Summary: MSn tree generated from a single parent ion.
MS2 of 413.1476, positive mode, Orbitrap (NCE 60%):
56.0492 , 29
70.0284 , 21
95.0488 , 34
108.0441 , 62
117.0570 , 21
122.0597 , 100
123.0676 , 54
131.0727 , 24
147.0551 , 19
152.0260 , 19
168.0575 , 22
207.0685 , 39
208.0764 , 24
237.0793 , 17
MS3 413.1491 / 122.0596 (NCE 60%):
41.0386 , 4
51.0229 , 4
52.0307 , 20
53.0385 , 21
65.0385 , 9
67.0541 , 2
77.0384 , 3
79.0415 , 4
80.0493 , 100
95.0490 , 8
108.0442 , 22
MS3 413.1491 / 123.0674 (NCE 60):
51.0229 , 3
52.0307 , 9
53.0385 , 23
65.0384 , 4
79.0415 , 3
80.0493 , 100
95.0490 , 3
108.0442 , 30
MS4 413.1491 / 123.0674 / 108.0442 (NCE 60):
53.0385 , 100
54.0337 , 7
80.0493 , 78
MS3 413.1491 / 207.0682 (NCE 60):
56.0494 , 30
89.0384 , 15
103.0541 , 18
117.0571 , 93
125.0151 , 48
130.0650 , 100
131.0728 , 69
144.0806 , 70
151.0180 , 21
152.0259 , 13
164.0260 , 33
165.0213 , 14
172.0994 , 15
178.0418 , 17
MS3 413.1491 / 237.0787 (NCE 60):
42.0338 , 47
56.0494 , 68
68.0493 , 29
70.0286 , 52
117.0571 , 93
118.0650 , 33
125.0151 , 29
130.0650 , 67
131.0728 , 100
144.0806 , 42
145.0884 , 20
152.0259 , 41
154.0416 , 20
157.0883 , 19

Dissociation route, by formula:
C20H22ClN6O2+, minus C9H10N4O2 gives C11H12ClN2+
C20H22ClN6O2+, minus C8H8N4O gives C12H14ClN2O+
adduct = [M+H]+
formula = C20H21ClN6O2
smiles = COc1ccc(-n2nnc(C(=O)N3CCN(c4cc(Cl)ccc4C)CC3)n2)cc1
